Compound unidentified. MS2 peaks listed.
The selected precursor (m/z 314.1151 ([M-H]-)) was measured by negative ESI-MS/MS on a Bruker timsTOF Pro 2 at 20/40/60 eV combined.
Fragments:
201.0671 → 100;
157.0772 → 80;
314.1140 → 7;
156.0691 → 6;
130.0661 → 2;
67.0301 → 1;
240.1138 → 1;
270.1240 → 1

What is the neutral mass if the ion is [M-H]-? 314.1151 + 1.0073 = 315.1224 Da.
We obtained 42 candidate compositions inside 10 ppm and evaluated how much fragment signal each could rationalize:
C9H17N9O2S -0.7 ppm, 100%
C16H17N3O4 +1.5 ppm, 100%
C14H22NO5P -3.8 ppm, 100%
C10H18N7O3P +4.8 ppm, 100%
Tie-break: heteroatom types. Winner C16H17N3O4 (+1.5 ppm, RDBE 10); runner-up C9H17N9O2S needs more element kinds.
Given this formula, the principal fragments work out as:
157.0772 C10H9N2-, loss of C6H7NO4
156.0691 C10H8N2-, loss of C6H8NO4
Substructures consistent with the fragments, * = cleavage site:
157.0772 *c1ccc(-n2cccn2)c(C)c1
156.0691 *c1ccc(-n2cccn2)c(C)c1
Confirmed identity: 4-[3-methyl-4-(1H-pyrazol-1-yl)benzoyl]morpholine-3-carboxylic acid, C16H17N3O4, c1c(C(=O)N2CCOCC2C(=O)O)ccc(-n2cccn2)c1C
Be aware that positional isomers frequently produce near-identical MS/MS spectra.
